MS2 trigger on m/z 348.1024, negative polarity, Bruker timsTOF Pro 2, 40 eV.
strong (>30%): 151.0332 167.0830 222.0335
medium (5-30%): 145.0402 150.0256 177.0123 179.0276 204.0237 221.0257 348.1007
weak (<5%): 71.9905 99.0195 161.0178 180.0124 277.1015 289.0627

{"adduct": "[M-H]-", "formula": "C16H19N3O4S", "fragments": "222.0335 C9H8N3O2S-; 204.0237 C9H6N3OS-; 179.0276 C8H7N2OS-; 151.0332 C7H7N2S-; 150.0256 C7H6N2S-", "smiles": "Cc1oc(C(N)=O)cc1-c1csc(NC(=O)COC2CCCC2)n1", "name": "4-{2-[2-(cyclopentyloxy)acetamido]-1,3-thiazol-4-yl}-5-methylfuran-2-carboxamide"}
